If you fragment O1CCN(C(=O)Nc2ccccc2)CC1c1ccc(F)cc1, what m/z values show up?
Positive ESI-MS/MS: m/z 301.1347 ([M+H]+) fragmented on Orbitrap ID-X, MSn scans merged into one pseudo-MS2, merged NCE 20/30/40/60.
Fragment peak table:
strong (>30%): 182.0976
medium (5-30%): 301.1352 164.0870 137.0635 136.0557 118.0651 109.0448 103.0541 91.0542
weak (<5%): 138.0713 123.0603 45.0335
